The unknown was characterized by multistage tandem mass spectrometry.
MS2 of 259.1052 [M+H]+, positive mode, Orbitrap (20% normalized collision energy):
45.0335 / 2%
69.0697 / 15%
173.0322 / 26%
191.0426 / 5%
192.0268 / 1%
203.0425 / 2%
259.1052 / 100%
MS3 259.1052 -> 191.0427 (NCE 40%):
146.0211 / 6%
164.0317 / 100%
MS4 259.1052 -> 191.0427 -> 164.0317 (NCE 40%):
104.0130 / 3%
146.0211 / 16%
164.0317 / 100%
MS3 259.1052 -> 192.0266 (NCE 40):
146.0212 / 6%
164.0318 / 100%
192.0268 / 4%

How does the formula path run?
C12H14F3N2O+ -(C5H8)-> C7H6F3N2O+ -(CHN)-> C6H5F3NO+
1. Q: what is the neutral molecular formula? C12H13F3N2O
2. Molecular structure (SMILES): CC(C)C1COC(c2cc(C(F)(F)F)ccn2)=N1
3. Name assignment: (S)-4-Isopropyl-2-(4-(trifluoromethyl)pyridin-2-yl)-4,5-dihydrooxazole
